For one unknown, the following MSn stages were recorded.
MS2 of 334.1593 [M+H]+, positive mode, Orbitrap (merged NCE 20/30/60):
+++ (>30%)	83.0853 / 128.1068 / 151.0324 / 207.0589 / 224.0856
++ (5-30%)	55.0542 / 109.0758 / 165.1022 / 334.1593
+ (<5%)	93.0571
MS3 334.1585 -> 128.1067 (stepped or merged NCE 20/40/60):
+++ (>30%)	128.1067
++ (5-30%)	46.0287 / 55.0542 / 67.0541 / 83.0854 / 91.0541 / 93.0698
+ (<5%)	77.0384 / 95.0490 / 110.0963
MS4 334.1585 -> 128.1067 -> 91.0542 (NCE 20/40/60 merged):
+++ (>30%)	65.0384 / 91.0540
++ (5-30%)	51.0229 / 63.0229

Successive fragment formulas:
C17H24N3O2S+ -(C10H10N2OS)-> C7H14NO+ -(H7NO)-> C7H7+
{"formula": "C17H23N3O2S", "name": "N-{[3-(propanoylamino)phenyl]carbamothioyl}cyclohexanecarboxamide", "smiles": "CCC(=O)Nc1cccc(NC(=S)NC(=O)C2CCCCC2)c1"}
